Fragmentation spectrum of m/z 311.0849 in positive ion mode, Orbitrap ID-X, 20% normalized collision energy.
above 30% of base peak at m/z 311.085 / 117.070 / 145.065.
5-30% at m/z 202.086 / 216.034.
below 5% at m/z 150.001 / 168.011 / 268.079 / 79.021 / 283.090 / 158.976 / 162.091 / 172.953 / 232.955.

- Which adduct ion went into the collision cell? [M+H]+
- Which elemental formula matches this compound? C17H14N2O2S
- Structure, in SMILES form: O=C(Nc1cc(-c2ccsc2)no1)C1(c2ccccc2)CC1
- State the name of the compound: 1-PHENYL-N-[3-(THIOPHEN-3-YL)-1,2-OXAZOL-5-YL]CYCLOPROPANE-1-CARBOXAMIDE
